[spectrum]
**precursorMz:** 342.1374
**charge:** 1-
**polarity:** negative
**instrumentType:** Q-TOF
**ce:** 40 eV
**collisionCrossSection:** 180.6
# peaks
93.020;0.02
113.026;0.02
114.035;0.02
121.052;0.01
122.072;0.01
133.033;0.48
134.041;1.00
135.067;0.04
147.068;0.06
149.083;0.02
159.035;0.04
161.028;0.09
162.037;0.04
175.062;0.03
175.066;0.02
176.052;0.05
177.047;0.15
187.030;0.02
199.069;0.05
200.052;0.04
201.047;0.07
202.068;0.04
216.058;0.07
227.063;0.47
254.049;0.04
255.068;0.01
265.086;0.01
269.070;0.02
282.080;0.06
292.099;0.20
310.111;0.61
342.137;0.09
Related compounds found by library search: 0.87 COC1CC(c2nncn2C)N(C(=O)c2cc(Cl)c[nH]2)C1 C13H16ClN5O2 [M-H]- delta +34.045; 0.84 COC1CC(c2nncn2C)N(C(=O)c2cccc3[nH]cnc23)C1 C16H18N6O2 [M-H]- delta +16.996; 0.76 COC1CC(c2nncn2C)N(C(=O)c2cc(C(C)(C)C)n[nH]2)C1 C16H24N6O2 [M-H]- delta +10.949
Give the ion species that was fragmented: [M-H]-
From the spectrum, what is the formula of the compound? C17H18FN5O2
Main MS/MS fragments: 310.111 C16H13FN5O-, 292.099 C16H11FN5-, 282.080 C14H9FN5O-, 227.063 C13H8FN2O-, 201.047 C11H6FN2O-, 177.047 C9H6FN2O-, 134.041 C8H5FN-, 133.033 C8H4FN-
Give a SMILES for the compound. COC1CC(c2nncn2C)N(C(=O)c2cc3c(F)cccc3[nH]2)C1
So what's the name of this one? 4-fluoro-2-[(2S,4R)-4-methoxy-2-(4-methyl-4H-1,2,4-triazol-3-yl)pyrrolidine-1-carbonyl]-1H-indole
